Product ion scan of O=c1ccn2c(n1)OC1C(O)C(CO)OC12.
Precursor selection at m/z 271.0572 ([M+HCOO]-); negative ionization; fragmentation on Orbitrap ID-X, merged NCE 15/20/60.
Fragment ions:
m=41.998 i=5
m=44.998 i=100
m=59.013 i=2
m=94.029 i=3
m=111.020 i=14
m=182.045 i=10
m=225.051 i=41
m=271.056 i=11
